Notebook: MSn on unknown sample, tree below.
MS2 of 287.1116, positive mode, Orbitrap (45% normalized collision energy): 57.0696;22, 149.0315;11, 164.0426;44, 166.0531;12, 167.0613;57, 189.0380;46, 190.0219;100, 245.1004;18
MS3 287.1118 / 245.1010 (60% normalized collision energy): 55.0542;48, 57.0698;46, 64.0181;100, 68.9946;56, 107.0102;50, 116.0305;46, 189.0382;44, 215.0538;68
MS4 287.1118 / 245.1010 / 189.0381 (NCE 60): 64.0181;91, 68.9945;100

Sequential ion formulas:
C12H14F3N4O+, minus C2H2O gives C10H12F3N4+, minus C4H8 gives C6H4F3N4+
1. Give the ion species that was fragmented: [M+H]+
2. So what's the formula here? C12H13F3N4O
3. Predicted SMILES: CCC(C)C1=NN(c2ccc(C(F)(F)F)nn2)C(=O)C1
